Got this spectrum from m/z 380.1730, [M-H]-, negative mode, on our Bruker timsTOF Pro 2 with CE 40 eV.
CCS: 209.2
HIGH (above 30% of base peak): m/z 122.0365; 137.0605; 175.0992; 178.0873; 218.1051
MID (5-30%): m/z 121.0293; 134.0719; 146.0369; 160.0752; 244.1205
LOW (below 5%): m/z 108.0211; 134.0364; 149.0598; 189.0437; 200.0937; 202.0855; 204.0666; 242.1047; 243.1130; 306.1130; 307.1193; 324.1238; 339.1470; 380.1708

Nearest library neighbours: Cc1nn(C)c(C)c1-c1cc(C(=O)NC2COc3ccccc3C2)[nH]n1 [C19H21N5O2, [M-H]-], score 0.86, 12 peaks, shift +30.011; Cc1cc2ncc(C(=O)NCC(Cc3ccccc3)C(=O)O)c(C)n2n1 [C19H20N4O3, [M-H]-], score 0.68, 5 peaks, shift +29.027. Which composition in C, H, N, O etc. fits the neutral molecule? C20H23N5O3. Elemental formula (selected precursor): C20H22N5O3-. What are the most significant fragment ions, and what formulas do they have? 244.1205 C12H14N5O-; 218.1051 C10H12N5O-; 178.0873 C10H12NO2-; 175.0992 C9H11N4-; 160.0752 C10H10NO-; 146.0369 C7H4N3O-; 137.0605 C8H9O2-; 122.0365 C5H4N3O-. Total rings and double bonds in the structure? 12. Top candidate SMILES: COc1ccc2c(c1)OCC(NC(=O)c1cc(-c3c(C)nn(C)c3C)n[nH]1)C2.
